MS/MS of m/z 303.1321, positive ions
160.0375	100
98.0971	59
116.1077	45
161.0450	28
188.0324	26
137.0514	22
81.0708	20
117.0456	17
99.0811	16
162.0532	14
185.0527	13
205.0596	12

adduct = [M+H]+
candidate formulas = C11H18F4N2O3 (-1.8 ppm), C14H17F3N2O2 (+2.0 ppm), C20H15FN2 (+9.6 ppm); 38 CHNOPSFCl formulas within 10 ppm
formula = C14H17F3N2O2
rdbe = 6
name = N-(2,2-dimethyloxolan-3-yl)-2-[4-(trifluoromethyl)pyridin-3-yl]acetamide
smiles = CC1(C)OCCC1NC(=O)Cc1cnccc1C(F)(F)F
instrument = Bruker timsTOF Pro 2
collision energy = 40 eV
ccs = 160.7
